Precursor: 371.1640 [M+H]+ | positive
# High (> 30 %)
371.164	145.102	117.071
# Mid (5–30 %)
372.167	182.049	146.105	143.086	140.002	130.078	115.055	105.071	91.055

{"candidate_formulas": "C17H24ClFN4O2 (-1.2 ppm), C20H23ClN4O (+1.8 ppm), C12H27ClN6O3S (+3.6 ppm); 84 CHNOPSFCl formulas within 10 ppm", "formula": "C20H23ClN4O", "rdbe": "11", "smiles": "O=C(NCC1CCCc2ccccc21)c1nc(N2CCCC2)ncc1Cl", "instrument": "Bruker timsTOF Pro 2", "collision_energy": "20/40/60 eV combined", "ccs": "188.6"}
